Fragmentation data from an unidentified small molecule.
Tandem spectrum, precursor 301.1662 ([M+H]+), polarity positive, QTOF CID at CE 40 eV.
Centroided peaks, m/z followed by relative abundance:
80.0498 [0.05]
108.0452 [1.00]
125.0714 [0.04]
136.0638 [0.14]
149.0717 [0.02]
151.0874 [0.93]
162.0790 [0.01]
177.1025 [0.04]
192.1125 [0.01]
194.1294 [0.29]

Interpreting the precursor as [M+H]+ gives M = 301.1662 - 1.0073, i.e. 300.1589 Da.
Elemental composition C16H20N4O2 (+1.0 ppm, RDBE 9), picked from 27 formulas within 10 ppm.
Annotated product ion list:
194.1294 C10H16N3O+, loss of C6H5NO
151.0874 C8H11N2O+, loss of C8H10N2O
136.0638 C7H8N2O+, loss of C9H13N2O
108.0452 C6H6NO+, loss of C10H15N3O
80.0498 C5H6N+, loss of C11H15N3O2
Portions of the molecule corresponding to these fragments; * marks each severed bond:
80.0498 *c1c[nH]cc1C
The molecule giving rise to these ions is c1(C)c[nH]cc1C(=O)N1CCN(c2ccc(OC)cn2)CC1 (C16H20N4O2).
